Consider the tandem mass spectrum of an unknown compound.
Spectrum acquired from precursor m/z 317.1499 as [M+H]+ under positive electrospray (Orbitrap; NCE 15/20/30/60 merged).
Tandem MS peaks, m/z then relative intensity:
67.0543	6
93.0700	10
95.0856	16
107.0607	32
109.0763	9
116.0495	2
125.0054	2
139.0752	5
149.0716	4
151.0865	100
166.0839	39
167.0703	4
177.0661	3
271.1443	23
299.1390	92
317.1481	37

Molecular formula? C17H20N2O4
Translate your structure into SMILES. c1cc(NC(=O)C2CC(C)=CCC2C(=O)O)ccc1NC(C)=O
